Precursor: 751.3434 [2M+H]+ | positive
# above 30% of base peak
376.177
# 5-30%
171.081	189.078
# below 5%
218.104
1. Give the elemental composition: C21H21N5O2
2. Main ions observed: 376.177 C21H22N5O2+; 189.078 C9H9N4O+; 171.081 C12H11O+
3. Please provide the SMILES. c1cc2cc(OC)ccc2cc1CNC(=O)c1cn(C)nc1-c1cnn(C)c1
4. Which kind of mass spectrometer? Bruker timsTOF Pro 2
5. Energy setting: 40 eV
6. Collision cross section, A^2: 266.2
